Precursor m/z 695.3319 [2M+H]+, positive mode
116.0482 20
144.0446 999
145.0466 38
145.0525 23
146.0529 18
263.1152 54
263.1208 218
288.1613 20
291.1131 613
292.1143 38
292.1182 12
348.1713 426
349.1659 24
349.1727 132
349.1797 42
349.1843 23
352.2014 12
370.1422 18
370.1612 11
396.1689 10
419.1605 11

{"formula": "C21H21N3O2", "precursor_ion": "C42H43N6O4+", "fragments": "348.1713 C21H22N3O2+; 291.1131 C18H15N2O2+; 144.0446 C9H6NO+", "name": "N-cyclopropyl-2-[(1H-indol-6-yl)formamido]-3-phenylpropanamide", "smiles": "c1ccccc1CC(NC(=O)c1ccc2cc[nH]c2c1)C(=O)NC1CC1", "instrument": "Bruker timsTOF Pro 2", "collision_energy": "20/40/60 eV combined", "ccs": "264.0"}
